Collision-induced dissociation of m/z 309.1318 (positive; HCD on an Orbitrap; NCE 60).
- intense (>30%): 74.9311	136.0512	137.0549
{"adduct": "[M+Na]+", "candidate_formulas": "C15H26OS2 (+0.3 ppm), C12H22ClF3N2 (+0.8 ppm), C15H18N4O2 (-1.4 ppm), C8H18N10S (-3.8 ppm), C8H15FN10O (+4.0 ppm); 13 CHNOPSFCl formulas within 5 ppm", "formula": "C15H18N4O2", "fragments": "136.0512 C6H6N3O+", "smiles": "COc1ccc2c(c1)CCCCN2C(=O)c1cn(C)nn1"}
